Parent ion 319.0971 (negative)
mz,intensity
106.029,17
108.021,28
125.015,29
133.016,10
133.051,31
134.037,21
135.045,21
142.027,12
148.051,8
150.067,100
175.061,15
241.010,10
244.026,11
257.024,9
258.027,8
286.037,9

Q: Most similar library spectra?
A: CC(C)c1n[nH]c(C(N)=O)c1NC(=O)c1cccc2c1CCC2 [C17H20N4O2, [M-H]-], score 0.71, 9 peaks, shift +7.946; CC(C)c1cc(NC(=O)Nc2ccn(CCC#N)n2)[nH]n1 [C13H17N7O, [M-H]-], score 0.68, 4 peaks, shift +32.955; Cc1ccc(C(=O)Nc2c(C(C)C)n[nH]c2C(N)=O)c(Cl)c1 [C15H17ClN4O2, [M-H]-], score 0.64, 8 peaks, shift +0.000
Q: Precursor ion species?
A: [M-H]-
Q: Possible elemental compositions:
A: C15H17ClN4O2 (+1.2 ppm), C10H22F2N2O3S2 (+1.2 ppm), C12H18ClFN4O3 (-2.4 ppm), C10H18Cl2N8 (+3.8 ppm), C14H22Cl2N2O2 (-4.6 ppm); 71 CHNOPSFCl formulas within 10 ppm
Q: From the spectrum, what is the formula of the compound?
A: C15H17ClN4O2
Q: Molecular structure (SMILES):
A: Cc1cc(Cl)ccc1C(=O)Nc1c(C(C)C)n[nH]c1C(N)=O
Q: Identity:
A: 4-(4-chloro-2-methylbenzamido)-3-(propan-2-yl)-1H-pyrazole-5-carboxamide
Q: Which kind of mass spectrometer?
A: Bruker timsTOF Pro 2
Q: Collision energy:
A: 60 eV
Q: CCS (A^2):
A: 186.3
